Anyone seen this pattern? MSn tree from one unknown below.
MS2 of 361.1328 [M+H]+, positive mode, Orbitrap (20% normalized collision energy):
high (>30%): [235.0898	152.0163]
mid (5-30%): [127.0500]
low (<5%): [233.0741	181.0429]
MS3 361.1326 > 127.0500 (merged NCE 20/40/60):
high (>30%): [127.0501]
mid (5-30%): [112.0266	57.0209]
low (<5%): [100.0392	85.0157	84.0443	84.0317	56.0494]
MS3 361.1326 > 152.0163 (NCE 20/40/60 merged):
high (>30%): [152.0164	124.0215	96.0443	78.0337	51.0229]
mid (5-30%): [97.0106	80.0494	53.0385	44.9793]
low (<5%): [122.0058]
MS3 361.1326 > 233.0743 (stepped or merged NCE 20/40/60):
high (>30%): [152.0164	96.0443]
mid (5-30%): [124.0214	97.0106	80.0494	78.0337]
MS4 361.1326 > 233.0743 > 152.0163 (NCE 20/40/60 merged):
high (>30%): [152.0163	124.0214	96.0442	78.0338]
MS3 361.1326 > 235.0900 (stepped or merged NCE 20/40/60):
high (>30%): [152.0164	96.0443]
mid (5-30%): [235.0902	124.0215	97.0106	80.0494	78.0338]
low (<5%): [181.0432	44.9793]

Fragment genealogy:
C17H21N4O3S+ -(C12H14N2OS)-> C5H7N2O2+
C17H21N4O3S+ -(C10H15N3O2)-> C7H6NOS+
C17H21N4O3S+ -(C5H8N2O2)-> C12H13N2OS+ -(C5H7N)-> C7H6NOS+
C17H21N4O3S+ -(C5H6N2O2)-> C12H15N2OS+
- Determine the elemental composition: C17H20N4O3S
- Enter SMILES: C1CN(C(=O)c2cccnc2SC)CCC1Oc1ncc(OC)cn1
